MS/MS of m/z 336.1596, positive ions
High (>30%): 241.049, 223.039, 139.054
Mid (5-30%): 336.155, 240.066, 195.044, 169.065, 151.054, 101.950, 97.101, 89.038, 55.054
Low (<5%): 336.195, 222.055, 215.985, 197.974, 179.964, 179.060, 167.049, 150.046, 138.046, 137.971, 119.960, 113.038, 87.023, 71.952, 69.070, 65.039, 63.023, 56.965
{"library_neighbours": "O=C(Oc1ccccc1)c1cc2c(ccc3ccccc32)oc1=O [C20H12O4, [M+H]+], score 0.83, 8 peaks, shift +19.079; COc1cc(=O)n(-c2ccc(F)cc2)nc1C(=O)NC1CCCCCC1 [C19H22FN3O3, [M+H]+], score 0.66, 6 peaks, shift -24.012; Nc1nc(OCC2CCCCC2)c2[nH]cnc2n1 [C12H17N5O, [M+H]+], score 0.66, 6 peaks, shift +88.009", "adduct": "[M+H]+", "formula": "C21H21NO3", "fragments": "240.066 C14H10NO3+, 223.039 C14H7O3+, 55.054 C4H7+", "smiles": "CC1CCCCC1NC(=O)c1cc2c(ccc3ccccc32)oc1=O", "instrument": "Orbitrap ID-X, MSn scans merged into one pseudo-MS2", "collision_energy": "merged NCE 20/30/40/60"}
